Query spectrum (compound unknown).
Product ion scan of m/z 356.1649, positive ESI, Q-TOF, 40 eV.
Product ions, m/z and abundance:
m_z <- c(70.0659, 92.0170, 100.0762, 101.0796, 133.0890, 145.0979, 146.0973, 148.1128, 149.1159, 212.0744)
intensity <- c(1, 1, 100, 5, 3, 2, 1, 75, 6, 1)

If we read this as [M+H]+, the neutral should be 356.1649 - 1.0073 = 355.1576 Da.
Elemental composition C16H25N3O4S (+2.9 ppm, RDBE 6), picked from 57 formulas within 10 ppm.
Key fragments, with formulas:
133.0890 C9H11N+, loss of C7H15N2O4S
100.0762 C5H10NO+, loss of C11H16N2O3S; methylene-morpholinium
Hence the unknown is CC(NC(=O)CN1CCOCC1)c1ccc(S(=O)(=O)N(C)C)cc1, corresponding to C16H25N3O4S.
